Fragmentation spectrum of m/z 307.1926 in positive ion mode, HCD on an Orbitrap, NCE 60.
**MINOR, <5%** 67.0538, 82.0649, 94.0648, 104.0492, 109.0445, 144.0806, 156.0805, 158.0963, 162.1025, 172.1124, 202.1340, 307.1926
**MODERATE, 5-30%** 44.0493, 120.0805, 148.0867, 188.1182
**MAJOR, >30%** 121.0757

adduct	[M+H]+
formula	C19H22N4
name	4-cyclopropyl-6-{5-phenyl-octahydropyrrolo[3,4-c]pyrrol-2-yl}pyrimidine
smiles	c1cccc(N2CC3CN(c4cc(C5CC5)ncn4)CC3C2)c1
